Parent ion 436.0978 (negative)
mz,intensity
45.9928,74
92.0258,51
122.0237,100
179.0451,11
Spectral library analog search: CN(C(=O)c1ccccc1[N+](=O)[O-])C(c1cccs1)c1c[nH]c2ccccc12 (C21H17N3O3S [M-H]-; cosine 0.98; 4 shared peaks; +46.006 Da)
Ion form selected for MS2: [M+HCOO]-
Which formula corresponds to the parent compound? C21H17N3O3S
Which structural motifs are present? amide, nitro, benzene ring, indole, thiophene
Please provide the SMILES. C(c1cccs1)(c1c[nH]c2ccccc12)N(C)C(=O)c1cccc([N+](=O)[O-])c1
Instrument: Orbitrap ID-X
CE: 60% (normalized)
